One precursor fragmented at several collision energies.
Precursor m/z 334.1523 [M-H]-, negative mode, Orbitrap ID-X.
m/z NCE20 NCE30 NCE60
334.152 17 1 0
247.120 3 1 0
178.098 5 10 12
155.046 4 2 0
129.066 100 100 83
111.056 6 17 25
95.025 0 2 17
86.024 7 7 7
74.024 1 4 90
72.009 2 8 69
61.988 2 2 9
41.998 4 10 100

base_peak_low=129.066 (C5H9N2O2-); base_peak_high=41.998 (CNO-)
1. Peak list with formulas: 178.098 C9H12N3O-, 129.066 C5H9N2O2-, 111.056 C5H7N2O-, 95.025 C4H3N2O-, 74.024 C2H4NO2-, 72.009 C2H2NO2-, 41.998 CNO-
2. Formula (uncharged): C15H21N5O4
3. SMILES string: c1(N2CCOCC2)ccc(NC(=O)N2CCOC(C(N)=O)C2)cn1
